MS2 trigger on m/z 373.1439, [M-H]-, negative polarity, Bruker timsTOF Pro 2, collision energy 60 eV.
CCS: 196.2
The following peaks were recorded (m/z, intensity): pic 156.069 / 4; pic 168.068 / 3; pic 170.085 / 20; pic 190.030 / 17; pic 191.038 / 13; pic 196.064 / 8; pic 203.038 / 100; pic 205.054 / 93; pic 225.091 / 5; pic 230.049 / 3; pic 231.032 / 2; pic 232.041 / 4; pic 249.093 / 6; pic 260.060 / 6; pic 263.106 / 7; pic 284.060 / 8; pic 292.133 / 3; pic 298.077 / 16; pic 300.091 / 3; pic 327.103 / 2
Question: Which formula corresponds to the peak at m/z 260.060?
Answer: C13H11ClN3O-
Question: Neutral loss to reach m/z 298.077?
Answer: C3H9NO
Question: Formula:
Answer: C19H23ClN4O2
Question: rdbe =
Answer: 10
Question: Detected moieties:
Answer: amide; tertiary amine; benzene ring; morpholine; pyrrolidine; imidazole; aryl chloride
Question: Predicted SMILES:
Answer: [nH]1c(-c2ccc(Cl)cc2)nc(C(=O)N2CC3OCCN(C)C3C2)c1CC
